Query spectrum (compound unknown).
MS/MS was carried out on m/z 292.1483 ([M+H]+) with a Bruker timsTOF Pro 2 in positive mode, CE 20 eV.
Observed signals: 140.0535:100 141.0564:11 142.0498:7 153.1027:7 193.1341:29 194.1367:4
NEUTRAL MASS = 291.1405
PRECURSOR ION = C15H22N3OS+
FRAGMENTS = 193.1341 C11H17N2O+, 153.1027 C8H13N2O+, 140.0535 C7H10NS+
FORMULA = C15H21N3OS
RDBE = 7
GROUPS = secondary amine, thiazole
SMILES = n1c(C)csc1C(C)(C)NCc1noc2c1CCCC2
